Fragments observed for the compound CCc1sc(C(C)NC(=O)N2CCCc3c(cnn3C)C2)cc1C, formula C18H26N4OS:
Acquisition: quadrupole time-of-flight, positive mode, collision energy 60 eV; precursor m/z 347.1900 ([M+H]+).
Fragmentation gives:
mass_to_charge = 153.074 | i = 30
mass_to_charge = 138.050 | i = 22
mass_to_charge = 125.043 | i = 21
mass_to_charge = 123.026 | i = 14
mass_to_charge = 109.076 | i = 100
mass_to_charge = 105.070 | i = 8
mass_to_charge = 97.011 | i = 9
mass_to_charge = 91.054 | i = 12
